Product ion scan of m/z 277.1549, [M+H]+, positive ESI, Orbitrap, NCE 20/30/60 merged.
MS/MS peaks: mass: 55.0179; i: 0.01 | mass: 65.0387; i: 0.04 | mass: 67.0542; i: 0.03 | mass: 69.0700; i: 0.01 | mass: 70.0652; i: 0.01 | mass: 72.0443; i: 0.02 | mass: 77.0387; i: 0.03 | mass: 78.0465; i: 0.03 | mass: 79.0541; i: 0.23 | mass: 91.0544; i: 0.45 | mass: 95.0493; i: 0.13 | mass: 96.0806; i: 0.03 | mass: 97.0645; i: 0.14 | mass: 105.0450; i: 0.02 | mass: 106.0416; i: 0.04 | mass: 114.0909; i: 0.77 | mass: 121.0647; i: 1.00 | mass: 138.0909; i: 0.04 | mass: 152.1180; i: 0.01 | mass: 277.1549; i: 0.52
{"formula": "C15H20N2O3", "smiles": "COc1cccc(CNC(=O)NC2CC3CCC2O3)c1"}
